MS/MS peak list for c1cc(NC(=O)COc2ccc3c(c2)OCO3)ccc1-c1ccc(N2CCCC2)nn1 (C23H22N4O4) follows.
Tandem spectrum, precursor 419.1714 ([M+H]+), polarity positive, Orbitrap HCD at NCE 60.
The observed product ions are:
#MZ, intensity
149.0230, 0.03
212.0817, 0.05
239.1414, 0.18
240.1367, 0.22
281.1396, 1.00
